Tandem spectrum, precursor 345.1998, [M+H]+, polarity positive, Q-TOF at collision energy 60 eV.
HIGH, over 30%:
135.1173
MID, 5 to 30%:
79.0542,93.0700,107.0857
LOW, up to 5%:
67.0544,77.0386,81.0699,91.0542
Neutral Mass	344.1922
Precursor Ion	C20H29N2OS+
Fragments	135.1173 C10H15+; 107.0857 C8H11+; 93.0700 C7H9+; 81.0699 C6H9+; 79.0542 C6H7+
Formula	C20H28N2OS
Rdbe	8
Groups	amide, piperidine, thiazole
Smiles	Cc1csc(C2CCN(C(=O)C34CC5CC(CC(C5)C3)C4)CC2)n1
